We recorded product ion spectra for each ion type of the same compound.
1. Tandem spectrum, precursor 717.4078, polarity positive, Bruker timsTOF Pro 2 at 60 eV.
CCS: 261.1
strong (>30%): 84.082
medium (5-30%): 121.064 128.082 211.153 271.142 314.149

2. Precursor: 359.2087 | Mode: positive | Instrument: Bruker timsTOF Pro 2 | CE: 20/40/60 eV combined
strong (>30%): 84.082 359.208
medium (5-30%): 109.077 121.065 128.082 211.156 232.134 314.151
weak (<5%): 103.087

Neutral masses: 358.2003 from 717.4078 as [2M+H]+; 358.2014 from 359.2087 as [M+H]+.
Best-fit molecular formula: C19H26N4O3
What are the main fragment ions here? from the [M+H]+ precursor, 232.134 C14H18NO2+, 211.156 C10H19N4O+, 128.082 C5H10N3O+, 121.065 C8H9O+, 84.082 C5H10N+
Any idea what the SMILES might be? c1(CC(=O)N2CCCCC2c2nnc(CN(C)C)o2)ccc(OC)cc1
